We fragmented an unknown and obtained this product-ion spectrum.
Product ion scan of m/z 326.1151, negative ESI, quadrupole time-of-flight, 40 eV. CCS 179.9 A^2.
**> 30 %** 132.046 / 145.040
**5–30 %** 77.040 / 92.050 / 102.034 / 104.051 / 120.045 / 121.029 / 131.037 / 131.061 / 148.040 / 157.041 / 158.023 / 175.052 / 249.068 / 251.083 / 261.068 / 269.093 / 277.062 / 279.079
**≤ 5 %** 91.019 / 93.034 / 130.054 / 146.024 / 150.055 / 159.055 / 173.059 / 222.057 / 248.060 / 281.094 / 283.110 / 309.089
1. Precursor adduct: [M-H]-
2. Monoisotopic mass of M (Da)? 327.1219
3. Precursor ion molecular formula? C17H16N3O4-
4. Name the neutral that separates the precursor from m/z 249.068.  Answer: C2H7NO2
5. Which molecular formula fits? C17H17N3O4
6. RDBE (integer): 11
7. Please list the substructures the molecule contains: amide, aniline nitrogen, benzene ring
8. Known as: N-[(1,3-dioxaindan-5-yl)methyl]-2-[(carbamoylmethyl)amino]benzamide
9. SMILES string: NC(=O)CNc1ccccc1C(=O)NCc1ccc2c(c1)OCO2
